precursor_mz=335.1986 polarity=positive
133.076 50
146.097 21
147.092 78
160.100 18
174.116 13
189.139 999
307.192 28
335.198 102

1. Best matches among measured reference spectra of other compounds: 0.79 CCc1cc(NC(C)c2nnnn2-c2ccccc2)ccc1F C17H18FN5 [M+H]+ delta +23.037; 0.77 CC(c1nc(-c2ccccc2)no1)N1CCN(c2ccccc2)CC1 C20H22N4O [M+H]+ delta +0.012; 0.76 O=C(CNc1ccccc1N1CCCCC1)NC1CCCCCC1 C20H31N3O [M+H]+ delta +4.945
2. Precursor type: [M+H]+
3. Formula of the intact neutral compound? C19H22N6
4. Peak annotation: 189.139 C12H17N2+; 147.092 C9H11N2+; 133.076 C8H9N2+
5. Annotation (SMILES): CC1CN(C)c2ccccc2N(Cc2nnnn2-c2ccccc2)C1
6. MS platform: Bruker timsTOF Pro 2
7. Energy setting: 20 eV
8. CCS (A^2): 180.6
